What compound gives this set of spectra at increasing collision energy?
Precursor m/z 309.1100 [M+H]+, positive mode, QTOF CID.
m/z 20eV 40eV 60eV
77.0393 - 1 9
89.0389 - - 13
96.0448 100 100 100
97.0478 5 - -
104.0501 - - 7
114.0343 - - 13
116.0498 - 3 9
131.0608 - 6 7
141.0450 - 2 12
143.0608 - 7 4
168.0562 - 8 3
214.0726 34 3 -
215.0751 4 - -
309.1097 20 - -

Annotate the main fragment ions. 214.0726 C10H8N5O+, 96.0448 C5H6NO+
Give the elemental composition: C15H12N6O2
Q: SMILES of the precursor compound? Cc1cnc(Cn2cnc3c(nnn3-c3ccccc3)c2=O)o1
